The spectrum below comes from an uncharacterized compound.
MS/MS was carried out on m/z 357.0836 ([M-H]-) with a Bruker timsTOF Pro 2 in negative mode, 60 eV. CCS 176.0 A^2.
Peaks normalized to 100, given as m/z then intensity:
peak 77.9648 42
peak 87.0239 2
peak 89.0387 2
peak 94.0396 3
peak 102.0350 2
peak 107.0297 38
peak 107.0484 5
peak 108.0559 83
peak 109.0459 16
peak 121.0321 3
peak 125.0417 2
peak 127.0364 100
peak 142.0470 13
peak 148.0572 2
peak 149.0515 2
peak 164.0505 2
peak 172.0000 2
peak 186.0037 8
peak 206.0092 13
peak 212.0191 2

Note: [M-H]- assumed; M = 357.0836 + 1.0073 = 358.0909 Da.
Elemental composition C14H16F2N4O3S (-0.7 ppm, RDBE 8), picked from 120 formulas within 10 ppm.
Assigned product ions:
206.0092 C7H6F2NO2S-, loss of C7H9N3O
127.0364 C7H5F2-, loss of C7H10N4O3S
109.0459 C7H6F-, loss of C7H9FN4O3S
108.0559 C5H6N3-, loss of C9H9F2NO3S
107.0297 C7H4F-, loss of C7H11FN4O3S
94.0396 C4H4N3-, loss of C10H11F2NO3S
77.9648 NO2S-, loss of C14H15F2N3O
Name: 2,3-difluoro-4-methyl-N-{[(2R,5S)-5-(1H-1,2,4-triazol-5-yl)oxolan-2-yl]methyl}benzene-1-sulfonamide; Formula: C14H16F2N4O3S; SMILES: Cc1ccc(S(=O)(=O)NCC2CCC(c3ncn[nH]3)O2)c(F)c1F
